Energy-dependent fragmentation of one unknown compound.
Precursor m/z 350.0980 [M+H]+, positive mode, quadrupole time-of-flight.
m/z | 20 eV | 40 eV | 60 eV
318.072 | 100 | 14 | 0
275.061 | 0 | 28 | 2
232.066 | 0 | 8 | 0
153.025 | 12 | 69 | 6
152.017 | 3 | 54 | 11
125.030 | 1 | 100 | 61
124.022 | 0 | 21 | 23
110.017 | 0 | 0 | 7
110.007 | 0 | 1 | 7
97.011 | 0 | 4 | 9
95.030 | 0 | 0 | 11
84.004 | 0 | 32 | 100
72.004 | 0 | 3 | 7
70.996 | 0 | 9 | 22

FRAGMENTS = 318.072 C15H13FN3O2S+; 95.030 C6H4F+
FORMULA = C16H16FN3O3S
SMILES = COc1cc(-c2noc(-c3sc(C(C)OC)nc3C)n2)ccc1F
